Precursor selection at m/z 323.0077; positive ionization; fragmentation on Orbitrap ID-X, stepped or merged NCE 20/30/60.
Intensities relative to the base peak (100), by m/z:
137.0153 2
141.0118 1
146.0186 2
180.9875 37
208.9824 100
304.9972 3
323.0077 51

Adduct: [M+H]+
Formula: C14H11ClN2OS2
Groups: amide, benzene ring, thiophene, thiazole, aryl chloride
Smiles: Cc1ccc2c(Cl)c(C(=O)Nc3nc(C)cs3)sc2c1
